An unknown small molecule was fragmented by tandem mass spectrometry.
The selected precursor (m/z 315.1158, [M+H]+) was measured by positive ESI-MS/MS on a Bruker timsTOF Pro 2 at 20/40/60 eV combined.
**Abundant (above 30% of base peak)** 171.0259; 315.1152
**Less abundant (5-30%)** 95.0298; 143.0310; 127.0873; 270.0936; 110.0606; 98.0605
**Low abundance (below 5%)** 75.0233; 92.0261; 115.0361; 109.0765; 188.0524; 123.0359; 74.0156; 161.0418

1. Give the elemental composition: C14H16F2N2O4
2. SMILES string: NC(=O)C1(O)CCN(C(=O)c2cccc(OC(F)F)c2)CC1
